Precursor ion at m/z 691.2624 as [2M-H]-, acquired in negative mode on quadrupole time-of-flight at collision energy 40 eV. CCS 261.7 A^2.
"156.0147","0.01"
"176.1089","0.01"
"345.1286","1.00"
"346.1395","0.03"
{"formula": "C18H22N2O3S", "smiles": "CC(C)Cc1ccccc1C(=O)NCc1ccc(S(N)(=O)=O)cc1"}
